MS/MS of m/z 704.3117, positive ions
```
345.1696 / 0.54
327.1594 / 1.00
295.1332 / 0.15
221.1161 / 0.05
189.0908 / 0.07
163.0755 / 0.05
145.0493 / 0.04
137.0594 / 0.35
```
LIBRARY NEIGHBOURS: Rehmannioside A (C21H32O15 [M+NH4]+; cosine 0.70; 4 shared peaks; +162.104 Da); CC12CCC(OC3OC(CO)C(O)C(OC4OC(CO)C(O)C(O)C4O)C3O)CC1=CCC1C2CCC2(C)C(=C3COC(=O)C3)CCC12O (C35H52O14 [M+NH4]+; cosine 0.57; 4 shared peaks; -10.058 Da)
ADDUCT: [M+NH4]+
FORMULA: C32H46O16
CLASS: Lignan glycosides
NAME: Secoisolariciresinol diglucoside
SMILES: COc1cc(CC(COC2OC(CO)C(O)C(O)C2O)C(COC2OC(CO)C(O)C(O)C2O)Cc2ccc(O)c(OC)c2)ccc1O
REPORTED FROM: Linum usitatissimum
INSTRUMENT: Orbitrap ID-X
COLLISION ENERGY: NCE 15%
